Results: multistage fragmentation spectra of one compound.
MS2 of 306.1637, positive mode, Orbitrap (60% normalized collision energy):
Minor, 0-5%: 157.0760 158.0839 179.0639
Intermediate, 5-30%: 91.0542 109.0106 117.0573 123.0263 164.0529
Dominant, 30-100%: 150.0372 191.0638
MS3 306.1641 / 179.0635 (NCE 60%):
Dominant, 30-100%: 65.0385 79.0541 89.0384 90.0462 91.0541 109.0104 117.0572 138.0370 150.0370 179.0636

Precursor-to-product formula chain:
C16H24N3OS+, minus C7H13NO gives C9H11N2S+
ADDUCT: [M+H]+
FORMULA: C16H23N3OS
SMILES: Cc1nc(C)c2c(C)c(CNCC3CCCCO3)sc2n1
